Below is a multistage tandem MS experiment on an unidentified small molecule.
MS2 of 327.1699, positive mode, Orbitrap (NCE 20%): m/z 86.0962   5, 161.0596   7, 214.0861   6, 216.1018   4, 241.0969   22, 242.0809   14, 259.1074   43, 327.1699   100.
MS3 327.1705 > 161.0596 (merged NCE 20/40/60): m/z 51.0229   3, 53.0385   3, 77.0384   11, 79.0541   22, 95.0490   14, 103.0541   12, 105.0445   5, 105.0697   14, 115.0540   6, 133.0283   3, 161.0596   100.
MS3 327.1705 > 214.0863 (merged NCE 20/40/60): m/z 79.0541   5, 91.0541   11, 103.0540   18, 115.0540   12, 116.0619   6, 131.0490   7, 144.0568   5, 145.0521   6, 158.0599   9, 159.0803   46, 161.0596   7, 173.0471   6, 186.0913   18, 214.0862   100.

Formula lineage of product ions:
C19H23N2O3+ -(C6H11NO)-> C13H12NO2+
{"adduct": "[M+H]+", "formula": "C19H22N2O3", "smiles": "CC1Cc2cc(-c3cc(CC(=O)NC4CCCC4)no3)ccc2O1"}
